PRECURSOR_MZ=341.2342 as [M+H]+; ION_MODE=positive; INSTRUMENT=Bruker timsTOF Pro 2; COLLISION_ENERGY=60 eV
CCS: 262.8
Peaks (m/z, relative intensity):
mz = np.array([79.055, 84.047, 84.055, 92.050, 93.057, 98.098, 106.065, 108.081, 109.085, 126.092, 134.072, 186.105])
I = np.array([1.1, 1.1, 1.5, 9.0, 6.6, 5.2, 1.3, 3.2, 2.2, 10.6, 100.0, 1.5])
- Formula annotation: C20H28N4O
- In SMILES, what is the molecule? CC1CC(C(=O)Nc2nc3ccccc3n2C2CCCCC2)CCN1
